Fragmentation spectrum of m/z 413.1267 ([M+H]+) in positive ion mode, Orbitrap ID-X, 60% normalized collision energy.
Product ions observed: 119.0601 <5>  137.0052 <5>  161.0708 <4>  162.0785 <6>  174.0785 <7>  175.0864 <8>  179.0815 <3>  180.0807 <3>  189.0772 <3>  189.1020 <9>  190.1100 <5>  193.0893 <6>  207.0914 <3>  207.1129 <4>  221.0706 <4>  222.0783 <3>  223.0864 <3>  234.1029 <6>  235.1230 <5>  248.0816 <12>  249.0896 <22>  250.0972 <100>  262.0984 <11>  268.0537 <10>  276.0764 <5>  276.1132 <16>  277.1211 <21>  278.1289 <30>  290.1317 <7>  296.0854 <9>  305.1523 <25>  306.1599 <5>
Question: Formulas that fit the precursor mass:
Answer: C21H21FN4S2 (+0.6 ppm), C20H20N4O4S (-2.7 ppm), C11H27F2N4O4PS2 (+3.6 ppm); 102 CHNOPSFCl formulas within 5 ppm
Question: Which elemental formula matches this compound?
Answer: C20H20N4O4S
Question: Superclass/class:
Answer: Benzimidazoles
Question: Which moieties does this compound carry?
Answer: amide, sulfone, aniline nitrogen, benzene ring, imidazole
Question: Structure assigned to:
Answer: 3-[(1,3-DIETHYL-2-OXO-2,3-DIHYDRO-1H-1,3-BENZIMIDAZOL-5-YL)AMINO]-1,1-DIOXO-1H-1-BENZOTHIOPHENE-2-CARBOXAMIDE
Question: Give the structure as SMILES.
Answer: CCn1c(=O)n(CC)c2cc(NC3=C(C(N)=O)S(=O)(=O)c4ccccc43)ccc21
